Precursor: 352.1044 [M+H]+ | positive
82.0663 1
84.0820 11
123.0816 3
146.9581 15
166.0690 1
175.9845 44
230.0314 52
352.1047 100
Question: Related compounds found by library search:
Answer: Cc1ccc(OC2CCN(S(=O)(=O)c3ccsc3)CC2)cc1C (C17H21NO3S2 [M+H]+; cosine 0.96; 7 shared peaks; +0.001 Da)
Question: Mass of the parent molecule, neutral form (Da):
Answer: 351.0963
Question: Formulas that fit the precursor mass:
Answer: C17H21NO3S2 (+2.4 ppm), C18H9N9 (-2.8 ppm), C17H13F4N3O (-6.7 ppm), C8H20F2N5O4PS (+8.4 ppm); 92 CHNOPSFCl formulas within 10 ppm
Question: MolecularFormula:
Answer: C17H21NO3S2
Question: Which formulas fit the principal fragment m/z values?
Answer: 230.0314 C9H12NO2S2+; 175.9845 C5H6NO2S2+; 146.9581 C4H3O2S2+
Question: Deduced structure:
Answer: Cc1ccc(C)c(OC2CCN(S(=O)(=O)c3ccsc3)CC2)c1
Question: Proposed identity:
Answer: 4-(2,5-dimethylphenoxy)-1-(thiophene-3-sulfonyl)piperidine
Question: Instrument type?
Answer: Bruker timsTOF Pro 2
Question: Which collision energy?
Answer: 20 eV
Question: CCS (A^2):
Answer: 181.3
